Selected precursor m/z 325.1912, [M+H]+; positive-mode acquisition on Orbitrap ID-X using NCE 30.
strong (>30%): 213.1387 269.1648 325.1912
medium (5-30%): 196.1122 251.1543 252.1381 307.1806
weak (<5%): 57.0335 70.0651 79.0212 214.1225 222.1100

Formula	C20H24N2O2
Smiles	CCC(=O)Nc1ccc(-c2ccc(NC(=O)CC)c(C)c2)cc1C
Name	N-[3,3'-dimethyl-4'-(propionylamino)[1,1'-biphenyl]-4-yl]propanamide
